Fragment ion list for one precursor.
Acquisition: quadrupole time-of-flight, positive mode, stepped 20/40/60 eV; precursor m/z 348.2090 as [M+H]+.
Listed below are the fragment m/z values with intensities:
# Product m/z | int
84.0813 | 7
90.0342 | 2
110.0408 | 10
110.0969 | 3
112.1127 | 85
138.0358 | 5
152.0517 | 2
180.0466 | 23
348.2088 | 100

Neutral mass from [M+H]+: 348.2090 - 1.0073 = 347.2017 Da.
Accurate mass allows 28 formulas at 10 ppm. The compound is C19H26FN3O2 (+2.4 ppm, 8 rings plus double bonds).
Subformula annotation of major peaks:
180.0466 C9H7FNO2+, loss of C10H20N2
138.0358 C7H5FNO+, loss of C12H22N2O
112.1127 C7H14N+, loss of C12H13FN2O2
110.0408 C6H5FN+, loss of C13H22N2O2
84.0813 C5H10N+, loss of C14H17FN2O2; tetrahydropyridinium (piperidine type)
Putative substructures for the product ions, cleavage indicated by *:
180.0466 *C(=O)c1ccc(F)c(NC(C)=O)c1
112.1127 *C1CCN(CC)CC1
110.0408 *Nc1cc(*)ccc1F
We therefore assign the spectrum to CCN1CCC(N(C(=O)c2ccc(F)c(NC(C)=O)c2)C2CC2)CC1, a compound of formula C19H26FN3O2.
Isomeric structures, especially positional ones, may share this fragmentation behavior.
